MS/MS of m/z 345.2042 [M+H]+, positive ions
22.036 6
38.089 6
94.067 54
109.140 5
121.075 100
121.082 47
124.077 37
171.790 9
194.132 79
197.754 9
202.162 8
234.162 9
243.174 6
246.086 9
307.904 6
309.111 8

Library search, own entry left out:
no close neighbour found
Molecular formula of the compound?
C17H24N6O2
MS2 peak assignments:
194.132 C10H16N3O+, 124.077 C7H10NO+, 94.067 C6H8N+
Compute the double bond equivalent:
9
Best-matching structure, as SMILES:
Cc1[nH]nc(C(=O)NCC2CCC(=O)N(C)C2c2cnn(C)c2)c1C
MS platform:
Bruker timsTOF Pro 2
CE:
40 eV
CCS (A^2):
211.7
